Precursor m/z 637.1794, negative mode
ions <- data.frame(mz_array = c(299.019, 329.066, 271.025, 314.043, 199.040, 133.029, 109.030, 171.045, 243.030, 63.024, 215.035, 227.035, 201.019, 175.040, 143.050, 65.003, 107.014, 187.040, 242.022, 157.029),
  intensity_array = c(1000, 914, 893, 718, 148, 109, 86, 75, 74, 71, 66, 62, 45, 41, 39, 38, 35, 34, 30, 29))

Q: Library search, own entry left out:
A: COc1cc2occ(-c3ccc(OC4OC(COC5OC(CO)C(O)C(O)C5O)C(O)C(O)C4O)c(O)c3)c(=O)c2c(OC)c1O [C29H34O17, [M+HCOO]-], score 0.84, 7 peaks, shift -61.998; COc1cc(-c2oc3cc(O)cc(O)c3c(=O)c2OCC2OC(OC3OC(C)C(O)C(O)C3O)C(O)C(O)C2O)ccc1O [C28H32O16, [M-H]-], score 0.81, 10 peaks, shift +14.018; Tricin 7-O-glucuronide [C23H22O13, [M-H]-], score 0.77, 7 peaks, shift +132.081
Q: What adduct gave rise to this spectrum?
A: [M-H]-
Q: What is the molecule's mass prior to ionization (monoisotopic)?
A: 638.1847
Q: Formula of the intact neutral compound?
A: C29H34O16
Q: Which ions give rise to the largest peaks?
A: 329.066 C17H13O7-, 314.043 C16H10O7-, 299.019 C15H7O7-, 271.025 C14H7O6-, 109.030 C6H5O2-
Q: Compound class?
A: Flavonoids
Q: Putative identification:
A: Ombuoside
Q: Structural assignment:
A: COc1cc(O)c2c(=O)c(OC3OC(COC4OC(C)C(O)C(O)C4O)C(O)C(O)C3O)c(-c3ccc(OC)c(O)c3)oc2c1
Q: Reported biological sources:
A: Gynostemma pentaphyllum
Q: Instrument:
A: Orbitrap ID-X, MSn scans merged into one pseudo-MS2
Q: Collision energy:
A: NCE 20/30/40/60 merged
